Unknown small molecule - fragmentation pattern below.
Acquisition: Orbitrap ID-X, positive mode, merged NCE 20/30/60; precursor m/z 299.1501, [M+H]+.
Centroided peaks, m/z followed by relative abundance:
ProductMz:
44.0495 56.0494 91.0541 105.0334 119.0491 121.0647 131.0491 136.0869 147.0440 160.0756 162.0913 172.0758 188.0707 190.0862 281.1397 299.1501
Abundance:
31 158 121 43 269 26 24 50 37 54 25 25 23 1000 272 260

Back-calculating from [M+H]+, 299.1501 - 1.0073 yields a neutral mass of 298.1428 Da.
Mass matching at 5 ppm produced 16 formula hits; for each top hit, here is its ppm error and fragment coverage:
C16H18N4O2 -0.5 ppm, 100%
C11H19ClN8 +2.4 ppm, 85%
C13H19FN4O3 -4.3 ppm, 98%
Formula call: C16H18N4O2 | -0.5 ppm | RDBE 10
Here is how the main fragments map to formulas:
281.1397 C16H17N4O+, loss of water (H2O)
190.0862 C11H12NO2+, loss of C5H7N3
160.0756 C10H10NO+, loss of C6H9N3O
136.0869 C7H10N3+, loss of C9H9NO2
119.0491 C8H7O+, loss of C8H12N4O
91.0541 C7H7+, loss of C9H12N4O2; benzyl/tropylium
56.0494 C3H6N+, loss of C13H13N3O2
Bond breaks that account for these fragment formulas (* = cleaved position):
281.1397 *CC(=O)N(CCNc1ncc(C)cn1)Cc1ccccc1*
190.0862 *CCN1Cc2ccccc2OCC1=O
136.0869 *CCNc1ncc(C)cn1
119.0491 *COc1ccccc1C*
Conclusion: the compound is Cc1cnc(NCCN2Cc3ccccc3OCC2=O)nc1, formula C16H18N4O2.
